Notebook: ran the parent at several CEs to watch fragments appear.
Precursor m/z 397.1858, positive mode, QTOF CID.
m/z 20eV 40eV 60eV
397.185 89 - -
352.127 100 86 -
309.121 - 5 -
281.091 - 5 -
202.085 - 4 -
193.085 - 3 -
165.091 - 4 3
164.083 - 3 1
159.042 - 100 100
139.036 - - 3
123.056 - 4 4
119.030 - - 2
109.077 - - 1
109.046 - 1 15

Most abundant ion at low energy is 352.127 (C17H17F3N3O2+); at high energy it is 159.042 (C8H6F3+).
PRECURSOR_TYPE: [M+H]+. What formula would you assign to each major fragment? 352.127 C17H17F3N3O2+, 159.042 C8H6F3+. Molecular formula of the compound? C19H23F3N4O2. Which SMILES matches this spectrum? Cc1nc(C(=O)N(CCN(C)C)Cc2cccc(C(F)(F)F)c2)c(=O)[nH]c1C.
